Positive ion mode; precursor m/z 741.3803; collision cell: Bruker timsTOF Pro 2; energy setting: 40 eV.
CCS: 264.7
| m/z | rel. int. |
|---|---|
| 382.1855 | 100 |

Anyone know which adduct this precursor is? [2M+Na]+. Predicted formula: C18H25N5O3.
